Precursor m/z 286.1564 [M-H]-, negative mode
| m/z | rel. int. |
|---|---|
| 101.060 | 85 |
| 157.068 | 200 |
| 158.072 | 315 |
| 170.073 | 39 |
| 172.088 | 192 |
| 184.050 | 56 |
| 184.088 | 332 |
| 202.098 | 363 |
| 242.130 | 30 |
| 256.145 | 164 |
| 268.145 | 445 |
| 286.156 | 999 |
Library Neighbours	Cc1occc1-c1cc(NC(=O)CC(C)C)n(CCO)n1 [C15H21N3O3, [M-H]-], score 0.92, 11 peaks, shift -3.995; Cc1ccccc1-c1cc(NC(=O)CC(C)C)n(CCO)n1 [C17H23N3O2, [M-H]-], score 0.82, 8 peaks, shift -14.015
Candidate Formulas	C7H23FN7O2P (+0.7 ppm), C16H21N3O2 (+1.0 ppm), C13H22FN3O3 (-2.9 ppm), C9H18FN9O (+6.4 ppm), C14H20F3N3 (+9.6 ppm); 14 CHNOPSFCl formulas within 10 ppm
Formula	C16H21N3O2
Precursor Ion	C16H20N3O2-
Fragments	268.145 C16H18N3O-, 202.098 C11H12N3O-, 184.088 C11H10N3-
Neutral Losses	H2O (water) to 268.145
Smiles	CC(C)CC(=O)Nc1cc(-c2ccccc2)nn1CCO
Instrument	Bruker timsTOF Pro 2
Collision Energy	stepped 20/40/60 eV
Ccs	175.0
